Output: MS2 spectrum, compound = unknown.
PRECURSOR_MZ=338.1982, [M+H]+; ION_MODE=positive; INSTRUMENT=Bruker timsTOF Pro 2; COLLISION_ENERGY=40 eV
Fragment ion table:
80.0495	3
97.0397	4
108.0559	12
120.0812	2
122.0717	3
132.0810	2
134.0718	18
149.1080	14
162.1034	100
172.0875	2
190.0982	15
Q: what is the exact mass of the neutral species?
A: 337.1903
Q: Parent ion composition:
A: C19H24N5O+
Q: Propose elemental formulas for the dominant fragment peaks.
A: 190.0982 C10H12N3O+; 162.1034 C9H12N3+; 149.1080 C9H13N2+; 134.0718 C7H8N3+; 108.0559 C5H6N3+
Q: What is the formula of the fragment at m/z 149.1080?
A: C9H13N2+
Q: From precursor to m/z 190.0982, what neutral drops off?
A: C9H12N2
Q: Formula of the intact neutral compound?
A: C19H23N5O
Q: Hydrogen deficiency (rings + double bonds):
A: 11
Q: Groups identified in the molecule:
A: amide, aniline nitrogen, pyridine, piperidine, pyrrolidine, pyrimidine
Q: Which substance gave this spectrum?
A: 2-{3-[2-(pyridin-2-yl)pyrrolidine-1-carbonyl]piperidin-1-yl}pyrimidine
Q: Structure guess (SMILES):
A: O=C(C1CCCN(c2ncccn2)C1)N1CCCC1c1ccccn1
